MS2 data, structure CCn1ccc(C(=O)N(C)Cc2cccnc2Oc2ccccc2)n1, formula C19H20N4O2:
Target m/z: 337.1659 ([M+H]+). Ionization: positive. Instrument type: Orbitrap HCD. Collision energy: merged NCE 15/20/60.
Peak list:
strong (>30%): 129.070 184.076 [C12H10NO+] 337.165 [C19H21N4O2+]
medium (5-30%): 156.081 [C11H10N+] 166.065 [C12H8N+] 183.068 [C12H9NO+] 306.124 [C18H16N3O2+]
weak (<5%): 96.044 [C5H6NO+] 123.055 [C6H7N2O+] 128.062 141.067 167.073 [C12H9N+]
